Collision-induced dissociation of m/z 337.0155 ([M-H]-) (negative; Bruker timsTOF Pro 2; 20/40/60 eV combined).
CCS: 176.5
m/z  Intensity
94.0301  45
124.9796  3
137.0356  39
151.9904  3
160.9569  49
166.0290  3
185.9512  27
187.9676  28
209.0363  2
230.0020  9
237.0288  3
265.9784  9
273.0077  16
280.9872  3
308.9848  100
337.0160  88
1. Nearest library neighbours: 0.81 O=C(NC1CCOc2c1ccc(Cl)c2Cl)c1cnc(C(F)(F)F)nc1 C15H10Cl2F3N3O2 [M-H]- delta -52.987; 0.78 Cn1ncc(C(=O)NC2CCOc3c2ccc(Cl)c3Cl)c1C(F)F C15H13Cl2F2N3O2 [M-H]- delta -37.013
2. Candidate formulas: C15H12Cl2N2O3 (+0.8 ppm), C7H14F3N4O2PS2 (-6.0 ppm), C11H10N6O3S2 (-8.3 ppm), C9H19ClO7S2 (-9.8 ppm); 132 CHNOPSFCl formulas within 10 ppm
3. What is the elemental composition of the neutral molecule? C15H12Cl2N2O3
4. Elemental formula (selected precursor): C15H11Cl2N2O3-
5. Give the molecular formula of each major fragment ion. 308.9848 C13H7Cl2N2O3-, 160.9569 C6H3Cl2O-, 94.0301 C5H4NO-
6. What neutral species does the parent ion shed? C2H4 (ethylene) to 308.9848
7. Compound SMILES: O=C(NC1CCOc2c1ccc(Cl)c2Cl)c1cccc(=O)[nH]1
